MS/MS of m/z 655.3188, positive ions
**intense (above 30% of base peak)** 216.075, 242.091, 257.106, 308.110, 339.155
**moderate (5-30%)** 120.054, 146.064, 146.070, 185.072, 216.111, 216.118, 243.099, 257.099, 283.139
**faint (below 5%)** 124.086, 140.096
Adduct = [2M+Na]+
Neutral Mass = 316.1648
Formula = C15H20N6O2
Precursor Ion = C30H40N12NaO4+
Fragments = 339.155 C15H20N6NaO2+, 242.091 C11H13N3NaO2+, 216.111 C10H15N3NaO+, 216.075 C9H11N3NaO2+, 146.070 C6H9N3Na+
Smiles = CN1C(=O)CCC(C(=O)Nc2nccn2C)C1c1nccn1C
Instrument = Bruker timsTOF Pro 2
Collision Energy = 60 eV
Ccs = 258.9
